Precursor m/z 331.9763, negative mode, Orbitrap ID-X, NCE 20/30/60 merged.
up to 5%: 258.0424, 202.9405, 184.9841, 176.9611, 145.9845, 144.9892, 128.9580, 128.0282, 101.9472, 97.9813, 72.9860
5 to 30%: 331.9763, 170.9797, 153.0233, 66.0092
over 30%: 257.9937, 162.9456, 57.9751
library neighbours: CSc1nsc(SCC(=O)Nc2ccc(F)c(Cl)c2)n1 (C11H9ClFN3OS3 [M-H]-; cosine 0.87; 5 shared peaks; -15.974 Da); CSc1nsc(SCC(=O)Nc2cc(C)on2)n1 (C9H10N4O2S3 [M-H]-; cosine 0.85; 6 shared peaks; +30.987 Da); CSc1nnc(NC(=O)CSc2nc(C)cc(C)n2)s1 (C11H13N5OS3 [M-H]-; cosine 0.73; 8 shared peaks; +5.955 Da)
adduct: [M-H]-
neutral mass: 332.9846
formula: C9H11N5OS4
fragments: 257.9937 C7H8N5S3-, 162.9456 C3H3N2S3-, 57.9751 CNS-
smiles: CCc1nnc(NC(=O)CSc2nc(SC)ns2)s1
